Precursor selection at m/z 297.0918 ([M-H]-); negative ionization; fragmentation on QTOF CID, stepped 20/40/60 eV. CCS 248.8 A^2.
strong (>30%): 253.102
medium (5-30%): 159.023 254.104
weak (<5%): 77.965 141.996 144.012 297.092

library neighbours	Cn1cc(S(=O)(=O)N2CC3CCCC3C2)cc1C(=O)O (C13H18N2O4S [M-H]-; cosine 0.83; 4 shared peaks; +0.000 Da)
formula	C13H18N2O4S
fragments	253.102 C12H17N2O2S-; 159.023 C5H7N2O2S-; 144.012 C5H6NO2S-; 141.996 C5H4NO2S-
smiles	Cn1cc(S(=O)(=O)NCC2CC=CCC2)cc1C(=O)O
